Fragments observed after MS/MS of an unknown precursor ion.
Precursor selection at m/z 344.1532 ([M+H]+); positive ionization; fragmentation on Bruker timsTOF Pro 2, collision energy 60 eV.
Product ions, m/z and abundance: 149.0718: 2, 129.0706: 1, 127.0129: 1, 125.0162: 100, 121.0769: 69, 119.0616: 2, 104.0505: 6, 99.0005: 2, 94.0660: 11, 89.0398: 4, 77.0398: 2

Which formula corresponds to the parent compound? C19H22ClN3O. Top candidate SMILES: O=C(NC1(c2ccc(Cl)cc2)CCCC1)C1CCCc2[nH]cnc21.
